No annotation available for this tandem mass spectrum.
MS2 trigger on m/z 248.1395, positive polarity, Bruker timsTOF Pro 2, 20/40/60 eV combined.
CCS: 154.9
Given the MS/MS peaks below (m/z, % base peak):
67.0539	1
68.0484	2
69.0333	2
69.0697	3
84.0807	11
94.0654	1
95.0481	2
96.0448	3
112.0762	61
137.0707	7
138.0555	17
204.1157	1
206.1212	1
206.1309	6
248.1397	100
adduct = [M+H-H2O]+
neutral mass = 265.1426
formula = C13H19N3O3
name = 2-ethyl-5-methyl-N-(2-methyl-6-oxopiperidin-3-yl)-1,3-oxazole-4-carboxamide
smiles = CCc1nc(C(=O)NC2CCC(=O)NC2C)c(C)o1
